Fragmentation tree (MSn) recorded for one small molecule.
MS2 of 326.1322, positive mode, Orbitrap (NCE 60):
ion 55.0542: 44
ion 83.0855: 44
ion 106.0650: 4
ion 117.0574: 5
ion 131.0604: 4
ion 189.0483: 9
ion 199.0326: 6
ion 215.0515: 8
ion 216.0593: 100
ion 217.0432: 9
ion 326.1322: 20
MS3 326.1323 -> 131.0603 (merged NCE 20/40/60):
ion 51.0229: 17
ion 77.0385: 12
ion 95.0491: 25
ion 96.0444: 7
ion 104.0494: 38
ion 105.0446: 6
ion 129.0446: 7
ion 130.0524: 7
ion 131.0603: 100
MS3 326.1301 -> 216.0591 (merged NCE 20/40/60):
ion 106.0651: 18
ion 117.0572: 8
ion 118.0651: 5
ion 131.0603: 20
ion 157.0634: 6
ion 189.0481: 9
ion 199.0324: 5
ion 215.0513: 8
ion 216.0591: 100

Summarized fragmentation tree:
C18H20N3OS+ -(C7H10O)-> C11H10N3S+
adduct	[M+H]+
formula	C18H19N3OS
smiles	O=C(Nc1ccc(-c2cn3ccsc3n2)cc1)C1CCCCC1
